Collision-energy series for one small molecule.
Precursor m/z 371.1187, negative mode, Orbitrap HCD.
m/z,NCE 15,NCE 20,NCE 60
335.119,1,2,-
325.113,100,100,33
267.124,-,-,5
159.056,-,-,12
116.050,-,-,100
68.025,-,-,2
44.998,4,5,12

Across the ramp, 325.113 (C17H17N4OS-) is the base peak at the low end and 116.050 (C8H6N-) at the high end.
How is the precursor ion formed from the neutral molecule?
[M+HCOO]-
Q: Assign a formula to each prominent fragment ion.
325.113 C17H17N4OS-, 116.050 C8H6N-
Q: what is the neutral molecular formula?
C17H18N4OS
Report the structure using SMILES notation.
O=C(NC1CCN(c2nccs2)CC1)c1ccc2cc[nH]c2c1
